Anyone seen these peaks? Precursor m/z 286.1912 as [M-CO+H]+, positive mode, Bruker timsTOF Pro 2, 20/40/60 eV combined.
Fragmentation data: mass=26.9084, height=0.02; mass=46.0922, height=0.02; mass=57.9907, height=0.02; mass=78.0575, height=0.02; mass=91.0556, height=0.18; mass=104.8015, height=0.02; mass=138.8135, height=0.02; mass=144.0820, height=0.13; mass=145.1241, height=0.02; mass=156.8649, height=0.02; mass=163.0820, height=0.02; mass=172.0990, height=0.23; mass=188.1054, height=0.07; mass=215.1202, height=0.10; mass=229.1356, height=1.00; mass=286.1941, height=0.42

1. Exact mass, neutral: 313.1790
2. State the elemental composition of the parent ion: C17H24N3O+
3. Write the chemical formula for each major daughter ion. 229.1356 C14H17N2O+; 215.1202 C13H15N2O+; 172.0990 C11H12N2+; 144.0820 C10H10N+; 91.0556 C7H7+
4. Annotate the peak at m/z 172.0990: C11H12N2+
5. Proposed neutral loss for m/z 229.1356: C3H7N
6. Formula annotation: C18H23N3O2
7. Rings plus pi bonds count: 9
8. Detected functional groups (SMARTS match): lactam; tertiary amine; benzene ring; piperazine
9. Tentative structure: N1(C)CCN(Cc2cc(-c3ccc(C)cc3)no2)C(C)(C)C1=O
10. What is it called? 1,3,3-trimethyl-4-{[3-(4-methylphenyl)-1,2-oxazol-5-yl]methyl}piperazin-2-one
